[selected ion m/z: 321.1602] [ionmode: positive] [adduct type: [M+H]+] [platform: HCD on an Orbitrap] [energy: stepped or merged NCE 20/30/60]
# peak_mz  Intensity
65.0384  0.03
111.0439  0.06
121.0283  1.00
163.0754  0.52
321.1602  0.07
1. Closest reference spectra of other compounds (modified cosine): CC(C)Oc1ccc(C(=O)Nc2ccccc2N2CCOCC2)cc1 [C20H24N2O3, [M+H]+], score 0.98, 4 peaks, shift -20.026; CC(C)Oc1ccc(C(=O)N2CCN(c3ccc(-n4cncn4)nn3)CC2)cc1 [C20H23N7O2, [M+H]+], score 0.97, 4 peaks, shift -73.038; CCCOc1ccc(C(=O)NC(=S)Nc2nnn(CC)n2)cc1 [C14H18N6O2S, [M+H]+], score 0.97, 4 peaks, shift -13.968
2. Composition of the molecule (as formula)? C20H20N2O2
3. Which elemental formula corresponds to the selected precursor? C20H21N2O2+
4. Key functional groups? amide; benzene ring; pyridine
5. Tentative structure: Cc1ccc2cccc(NC(=O)c3ccc(OC(C)C)cc3)c2n1
